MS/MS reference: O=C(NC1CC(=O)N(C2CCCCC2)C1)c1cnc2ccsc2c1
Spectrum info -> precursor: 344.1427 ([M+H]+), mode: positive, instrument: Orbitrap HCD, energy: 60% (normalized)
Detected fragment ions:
```
84.0442 -- 100 C4H6NO+
55.0541 -- 14 C4H7+
179.0273 -- 12 C8H7N2OS+
162.0007 -- 12 C8H4NOS+
83.0854 -- 8 C6H11+
152.0164 -- 7
166.1226 -- 6 C10H16NO+
56.0494 -- 5 C3H6N+
```
